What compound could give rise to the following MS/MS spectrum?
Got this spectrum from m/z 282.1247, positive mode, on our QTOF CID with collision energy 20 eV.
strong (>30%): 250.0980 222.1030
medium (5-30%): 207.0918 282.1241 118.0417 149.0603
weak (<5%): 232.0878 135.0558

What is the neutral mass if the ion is [M+H]+? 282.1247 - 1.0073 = 281.1174 Da.
For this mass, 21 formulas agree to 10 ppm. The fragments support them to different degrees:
C13H16FN3O3 -0.5 ppm, 93%
C7H17FN7O2P +3.2 ppm, 99%
C16H15N3O2 +3.5 ppm, 99%
C8H16F5N3O2 +4.1 ppm, 93%
C8H19N5O4S +5.9 ppm, 94%
Tied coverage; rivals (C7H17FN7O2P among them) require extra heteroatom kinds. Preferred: C16H15N3O2, +3.5 ppm, RDBE 11.
MS2 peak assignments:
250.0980 C15H12N3O+, loss of methanol (CH4O)
222.1030 C14H12N3+, loss of C2H4O2
149.0603 C9H9O2+, loss of C7H7N3
Pieces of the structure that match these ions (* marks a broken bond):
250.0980 *Cc1ccc(C(=O)Nc2cccc3cn[nH]c23)cc1
149.0603 *C(=O)c1ccc(COC)cc1
The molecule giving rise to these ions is COCc1ccc(C(=O)Nc2cccc3cn[nH]c23)cc1 (C16H15N3O2).
Heads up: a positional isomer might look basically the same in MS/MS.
